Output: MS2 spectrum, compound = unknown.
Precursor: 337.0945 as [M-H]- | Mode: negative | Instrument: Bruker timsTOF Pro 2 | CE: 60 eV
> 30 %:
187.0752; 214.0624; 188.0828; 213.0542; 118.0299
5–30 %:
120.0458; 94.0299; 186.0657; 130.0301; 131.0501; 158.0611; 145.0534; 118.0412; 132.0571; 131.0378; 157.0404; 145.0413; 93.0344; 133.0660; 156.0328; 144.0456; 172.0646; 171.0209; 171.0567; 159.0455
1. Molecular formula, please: C17H14N4O4
2. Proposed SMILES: Cc1[nH]nc(NC(=O)c2cccnc2O)c1-c1ccc2c(c1)OCO2
